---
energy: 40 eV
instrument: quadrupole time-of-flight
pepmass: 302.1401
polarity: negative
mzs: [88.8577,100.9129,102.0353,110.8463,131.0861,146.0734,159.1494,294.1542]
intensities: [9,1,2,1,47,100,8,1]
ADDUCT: [M-H]-
CANDIDATE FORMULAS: C17H21NO4 (+1.0 ppm), C15H18FN5O (-7.1 ppm), C17H22ClN3 (-9.4 ppm); 23 CHNOPSFCl formulas within 10 ppm
FORMULA: C17H21NO4
PRECURSOR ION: C17H20NO4-
GROUPS: carboxylic acid, amide, methoxy, benzene ring, pyrrolidine
SMILES: COc1cc(C2(C(=O)N3CCC(C(=O)O)C3)CC2)ccc1C
